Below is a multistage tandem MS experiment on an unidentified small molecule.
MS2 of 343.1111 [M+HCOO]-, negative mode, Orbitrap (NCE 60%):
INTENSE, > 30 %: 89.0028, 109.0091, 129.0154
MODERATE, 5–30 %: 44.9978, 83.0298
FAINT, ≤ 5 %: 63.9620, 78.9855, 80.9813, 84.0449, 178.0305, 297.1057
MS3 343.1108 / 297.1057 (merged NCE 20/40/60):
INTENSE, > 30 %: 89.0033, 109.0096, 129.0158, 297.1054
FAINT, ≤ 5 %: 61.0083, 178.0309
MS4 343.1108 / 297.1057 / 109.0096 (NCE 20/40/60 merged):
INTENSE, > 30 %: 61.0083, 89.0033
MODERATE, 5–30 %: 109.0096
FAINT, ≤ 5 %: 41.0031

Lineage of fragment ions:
C15H17F2N2O5-, minus CH2O2 gives C14H15F2N2O3-, minus C8H13FN2O2 gives C6H2FO-
Which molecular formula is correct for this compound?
C14H16F2N2O3
Identify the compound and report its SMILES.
c1cc(F)c(C(=O)NC(C)CN2CCCC2=O)c(F)c1O
